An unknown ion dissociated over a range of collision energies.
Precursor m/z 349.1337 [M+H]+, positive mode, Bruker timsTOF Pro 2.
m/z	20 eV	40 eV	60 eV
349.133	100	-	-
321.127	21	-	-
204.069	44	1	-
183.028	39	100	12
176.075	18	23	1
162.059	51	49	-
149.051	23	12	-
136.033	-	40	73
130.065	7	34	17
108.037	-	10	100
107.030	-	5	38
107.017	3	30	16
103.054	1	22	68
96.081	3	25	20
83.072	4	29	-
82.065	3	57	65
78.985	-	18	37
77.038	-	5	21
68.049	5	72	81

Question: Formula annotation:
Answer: C16H20N4O3S
Question: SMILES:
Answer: CS(=O)(=O)CCN(C(=O)Cn1cc(-c2ccccc2)nn1)C1CC1
